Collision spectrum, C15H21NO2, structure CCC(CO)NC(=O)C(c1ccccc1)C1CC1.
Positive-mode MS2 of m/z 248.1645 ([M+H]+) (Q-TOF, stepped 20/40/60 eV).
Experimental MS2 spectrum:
>30%: 91.0545	131.0859
5-30%: 90.0915	115.0544	116.0632	129.0703	248.1652
<5%: 65.0386	72.0807	103.0543	128.0621	176.1076
